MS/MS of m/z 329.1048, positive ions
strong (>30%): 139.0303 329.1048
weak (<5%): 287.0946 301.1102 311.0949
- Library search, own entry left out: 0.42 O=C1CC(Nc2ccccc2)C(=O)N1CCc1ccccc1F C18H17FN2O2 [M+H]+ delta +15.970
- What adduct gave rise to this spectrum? [M+H]+
- Deduce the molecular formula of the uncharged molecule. C18H17ClN2O2
- Annotated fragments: 139.0303 C8H8Cl+
- Substructure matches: imide; secondary amine; benzene ring; aryl chloride
- Structure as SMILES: O=C1CC(NCCc2ccccc2Cl)C(=O)N1c1ccccc1
- Instrument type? Orbitrap ID-X
- CE: NCE 20%
